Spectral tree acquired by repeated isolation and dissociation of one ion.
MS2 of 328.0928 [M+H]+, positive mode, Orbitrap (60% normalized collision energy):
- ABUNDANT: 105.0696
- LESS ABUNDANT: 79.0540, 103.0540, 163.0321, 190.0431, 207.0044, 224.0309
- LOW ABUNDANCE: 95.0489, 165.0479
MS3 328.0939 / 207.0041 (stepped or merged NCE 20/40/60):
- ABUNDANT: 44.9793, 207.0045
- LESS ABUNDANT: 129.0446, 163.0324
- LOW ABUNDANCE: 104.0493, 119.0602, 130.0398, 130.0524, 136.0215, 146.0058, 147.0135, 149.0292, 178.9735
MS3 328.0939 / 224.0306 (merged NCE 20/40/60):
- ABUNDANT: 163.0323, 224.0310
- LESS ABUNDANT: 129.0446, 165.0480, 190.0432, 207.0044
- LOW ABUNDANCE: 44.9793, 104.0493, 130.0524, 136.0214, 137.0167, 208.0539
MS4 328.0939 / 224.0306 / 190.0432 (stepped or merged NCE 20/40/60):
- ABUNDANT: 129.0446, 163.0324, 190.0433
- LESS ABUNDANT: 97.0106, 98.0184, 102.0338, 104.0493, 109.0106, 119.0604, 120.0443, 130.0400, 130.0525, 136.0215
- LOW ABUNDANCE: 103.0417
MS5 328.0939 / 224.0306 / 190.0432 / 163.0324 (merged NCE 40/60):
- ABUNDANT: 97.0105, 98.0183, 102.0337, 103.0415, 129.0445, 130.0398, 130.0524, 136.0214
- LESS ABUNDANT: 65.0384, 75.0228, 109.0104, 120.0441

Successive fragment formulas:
C17H18N3S2+, minus C8H11N gives C9H7N2S2+
C17H18N3S2+, minus C8H8 gives C9H10N3S2+, minus H2S gives C9H8N3S+, minus CHN gives C8H7N2S+
{"formula": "C17H17N3S2", "smiles": "Nc1nc(SCCc2ccccc2)nc2sc3c(c12)CCC3"}
